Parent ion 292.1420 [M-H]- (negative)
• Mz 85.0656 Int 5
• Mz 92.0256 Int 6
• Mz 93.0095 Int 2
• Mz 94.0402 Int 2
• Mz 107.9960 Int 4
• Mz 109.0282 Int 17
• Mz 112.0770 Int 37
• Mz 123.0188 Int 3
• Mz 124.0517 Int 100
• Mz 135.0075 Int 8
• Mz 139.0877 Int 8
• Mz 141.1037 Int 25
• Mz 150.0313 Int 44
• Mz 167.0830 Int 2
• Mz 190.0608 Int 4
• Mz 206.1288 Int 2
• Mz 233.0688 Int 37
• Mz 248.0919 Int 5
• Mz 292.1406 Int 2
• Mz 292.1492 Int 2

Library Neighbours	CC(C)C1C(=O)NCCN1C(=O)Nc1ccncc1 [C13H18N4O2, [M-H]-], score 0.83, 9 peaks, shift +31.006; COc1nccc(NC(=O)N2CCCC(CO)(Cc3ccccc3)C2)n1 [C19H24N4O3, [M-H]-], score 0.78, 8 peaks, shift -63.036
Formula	C13H19N5O3
Fragments	233.0688 C10H9N4O3-, 150.0313 C6H4N3O2-, 124.0517 C5H6N3O-
Smiles	COc1nccc(NC(=O)N2CCNC(=O)C2C(C)C)n1
Name	N-(2-methoxypyrimidin-4-yl)-3-oxo-2-(propan-2-yl)piperazine-1-carboxamide
Instrument	Bruker timsTOF Pro 2
Collision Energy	40 eV
Ccs	171.6
